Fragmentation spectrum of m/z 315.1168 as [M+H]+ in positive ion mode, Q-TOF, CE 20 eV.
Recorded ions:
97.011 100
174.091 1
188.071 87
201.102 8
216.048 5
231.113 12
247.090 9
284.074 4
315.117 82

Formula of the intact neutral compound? C17H18N2O2S
Structural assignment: CN(Cc1ccsc1)C(=O)c1cccc(NC(=O)C2CC2)c1
What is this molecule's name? 3-cyclopropaneamido-N-methyl-N-[(thiophen-3-yl)methyl]benzamide
